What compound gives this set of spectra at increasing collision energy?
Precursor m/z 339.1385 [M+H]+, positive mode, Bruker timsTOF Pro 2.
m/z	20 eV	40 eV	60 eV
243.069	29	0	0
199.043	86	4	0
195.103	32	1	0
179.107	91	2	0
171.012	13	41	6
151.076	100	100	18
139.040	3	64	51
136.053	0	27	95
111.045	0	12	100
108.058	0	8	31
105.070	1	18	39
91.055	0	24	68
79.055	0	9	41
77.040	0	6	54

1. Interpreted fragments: 243.069 C11H15O4S+, 199.043 C9H11O3S+, 179.107 C11H15O2+, 151.076 C9H11O2+, 105.070 C8H9+, 77.040 C6H5+
2. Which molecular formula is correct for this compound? C16H22N2O4S
3. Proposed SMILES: CCOc1cc(S(=O)(=O)n2nc(C)cc2C)c(OCC)cc1C
